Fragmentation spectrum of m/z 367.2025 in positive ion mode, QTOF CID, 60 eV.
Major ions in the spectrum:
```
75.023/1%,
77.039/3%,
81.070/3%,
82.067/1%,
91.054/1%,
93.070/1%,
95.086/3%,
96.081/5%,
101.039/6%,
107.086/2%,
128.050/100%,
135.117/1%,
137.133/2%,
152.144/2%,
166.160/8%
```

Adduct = [M+H]+
Candidate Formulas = C22H26N2O3 (+2.4 ppm), C22H26F4 (-5.0 ppm), C19H27F5O (-8.1 ppm); 50 CHNOPSFCl formulas within 10 ppm
Formula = C22H26N2O3
Fragments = 166.160 C11H20N+; 128.050 C9H6N+; 96.081 C6H10N+
Diagnostic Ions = 77.039 = phenyl
Rdbe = 11
Smiles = CC1(C)CC2CC(C)(CN2C(=O)COC(=O)c2ccc3ccccc3n2)C1
